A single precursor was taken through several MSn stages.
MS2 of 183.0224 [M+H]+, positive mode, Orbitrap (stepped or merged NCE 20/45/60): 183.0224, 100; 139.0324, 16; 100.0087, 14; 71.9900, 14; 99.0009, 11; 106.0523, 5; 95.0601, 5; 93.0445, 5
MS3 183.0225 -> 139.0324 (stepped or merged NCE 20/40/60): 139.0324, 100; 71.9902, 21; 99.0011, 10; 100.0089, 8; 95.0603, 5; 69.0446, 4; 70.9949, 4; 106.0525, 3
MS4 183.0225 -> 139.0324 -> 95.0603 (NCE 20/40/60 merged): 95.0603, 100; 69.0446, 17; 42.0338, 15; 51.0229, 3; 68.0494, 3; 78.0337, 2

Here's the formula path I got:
C7H7N2O2S+ -(CO2)-> C6H7N2S+ -(CS)-> C5H7N2+
Formula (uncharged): C7H6N2O2S. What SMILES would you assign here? Cc1c(C(=O)O)sc2nccn12. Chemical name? 3-Methylimidazo[2,1-b]thiazole-2-carboxylic acid.
